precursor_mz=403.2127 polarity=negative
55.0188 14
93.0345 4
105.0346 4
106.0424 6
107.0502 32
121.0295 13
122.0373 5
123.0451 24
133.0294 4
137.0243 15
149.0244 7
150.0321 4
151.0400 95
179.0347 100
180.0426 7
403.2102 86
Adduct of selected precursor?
[M-H]-
Formula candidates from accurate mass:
C23H32O6 (+0.2 ppm), C15H34ClFN4O5 (-0.5 ppm), C16H32N6O4S (-1.5 ppm), C22H27F3N4 (+3.0 ppm), C18H33ClF4N2O (-4.4 ppm); 41 CHNOPSFCl formulas within 5 ppm
Top-ranked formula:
C23H32O6
Index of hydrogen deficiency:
8
What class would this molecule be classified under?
Organoheterocyclic compounds / Benzofurans
Functional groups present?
aldehyde; phenol; alcohol; benzene ring
Any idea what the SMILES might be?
CC1CCC2C(C)(C)C(O)C(O)CC2(C)C12Cc1c(O)cc(CO)c(C=O)c1O2
Compound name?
Mer NF5003B
MS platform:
Orbitrap ID-X, MSn scans merged into one pseudo-MS2
CE:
stepped or merged NCE 20/40/60/75
